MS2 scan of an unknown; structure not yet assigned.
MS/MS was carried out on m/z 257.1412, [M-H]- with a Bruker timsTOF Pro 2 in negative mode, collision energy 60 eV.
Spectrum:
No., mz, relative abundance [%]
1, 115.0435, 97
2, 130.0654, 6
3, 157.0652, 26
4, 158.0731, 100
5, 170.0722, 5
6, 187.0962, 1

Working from [M-H]-: M = 257.1412 + 1.0073 = 258.1485 Da.
10 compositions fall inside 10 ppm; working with C14H18N4O (+1.6 ppm; RDBE 8).
Fragment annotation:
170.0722 C10H8N3-, loss of C4H9NO
158.0731 C9H8N3-, loss of C5H9NO
Our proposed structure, CCCC(=O)NCCc1nc(-c2ccccc2)n[nH]1, matches the formula C14H18N4O.
